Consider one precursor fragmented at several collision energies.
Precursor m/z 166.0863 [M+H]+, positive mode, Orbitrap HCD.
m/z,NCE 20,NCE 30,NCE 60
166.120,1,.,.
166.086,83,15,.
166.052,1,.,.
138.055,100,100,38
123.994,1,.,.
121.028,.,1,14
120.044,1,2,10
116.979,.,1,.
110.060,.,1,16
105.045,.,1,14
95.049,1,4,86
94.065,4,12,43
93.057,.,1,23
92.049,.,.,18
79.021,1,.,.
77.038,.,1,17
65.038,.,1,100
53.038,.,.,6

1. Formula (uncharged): C9H11NO2
2. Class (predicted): Benzene and substituted derivatives / Benzoic acids and derivatives
3. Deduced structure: CCOC(=O)c1cccc(N)c1
4. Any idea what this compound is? Ethyl 3-aminobenzoate
